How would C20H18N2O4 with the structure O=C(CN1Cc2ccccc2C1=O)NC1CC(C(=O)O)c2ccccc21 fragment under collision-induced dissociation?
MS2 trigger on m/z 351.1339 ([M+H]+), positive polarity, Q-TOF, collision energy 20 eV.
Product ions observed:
small peaks: 143.049 [C10H7O+]. mid-size peaks: 133.065 [C9H9O+], 351.135 [C20H19N2O4+], 115.054 [C9H7+]. big peaks: 174.056 [C10H8NO2+], 191.082 [C10H11N2O2+], 161.060 [C10H9O2+], 146.061 [C9H8NO+].
CCS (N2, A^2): 183.4
